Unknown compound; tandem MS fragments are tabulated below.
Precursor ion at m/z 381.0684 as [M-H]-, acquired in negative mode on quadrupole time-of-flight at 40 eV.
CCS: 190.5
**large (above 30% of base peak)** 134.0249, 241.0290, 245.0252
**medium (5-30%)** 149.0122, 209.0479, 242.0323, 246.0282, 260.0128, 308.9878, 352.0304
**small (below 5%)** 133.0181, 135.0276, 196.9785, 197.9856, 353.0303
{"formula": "C17H19ClN2O4S", "smiles": "CCOc1ccc(NC(=O)c2ccccc2Cl)cc1S(=O)(=O)N(C)C"}
